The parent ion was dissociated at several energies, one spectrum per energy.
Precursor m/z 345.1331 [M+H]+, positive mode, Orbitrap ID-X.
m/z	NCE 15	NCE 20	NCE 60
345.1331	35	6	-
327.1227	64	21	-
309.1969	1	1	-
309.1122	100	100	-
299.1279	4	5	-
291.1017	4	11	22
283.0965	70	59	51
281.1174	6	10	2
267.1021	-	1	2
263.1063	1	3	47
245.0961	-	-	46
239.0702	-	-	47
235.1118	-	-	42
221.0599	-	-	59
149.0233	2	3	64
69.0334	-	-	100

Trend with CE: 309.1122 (C19H17O4+) dominant early, 69.0334 (C4H5O+) dominant late.
FRAGMENTS: 327.1227 C19H19O5+; 309.1122 C19H17O4+; 291.1017 C19H15O3+; 283.0965 C17H15O4+; 263.1063 C18H15O2+; 239.0702 C15H11O3+; 221.0599 C15H9O2+; 149.0233 C8H5O3+
FORMULA: C19H20O6
CLASS: Benzenoids > Tetralins
SMILES: CC1CC(=O)C2=C(C1)CC(O)C1(O)C2C(=O)c2cccc(O)c2C1O
NAME: Elmycin A
